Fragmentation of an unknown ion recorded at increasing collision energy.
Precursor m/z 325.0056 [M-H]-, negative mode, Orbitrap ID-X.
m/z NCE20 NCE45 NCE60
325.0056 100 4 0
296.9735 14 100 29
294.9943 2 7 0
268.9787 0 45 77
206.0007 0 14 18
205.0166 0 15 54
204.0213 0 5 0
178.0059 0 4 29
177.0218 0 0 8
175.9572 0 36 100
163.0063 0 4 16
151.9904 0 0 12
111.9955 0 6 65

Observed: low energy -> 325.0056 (C13H10ClN2O4S-) base peak; high energy -> 175.9572 (C5H3ClNO2S-) base peak.
fragments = 296.9735 C11H6ClN2O4S-, 268.9787 C10H6ClN2O3S-, 175.9572 C5H3ClNO2S-, 111.9955 C5H3ClN-
formula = C13H11ClN2O4S
smiles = c1cc(NS(=O)(=O)c2ccc(Cl)nc2)cc2c1OCCO2
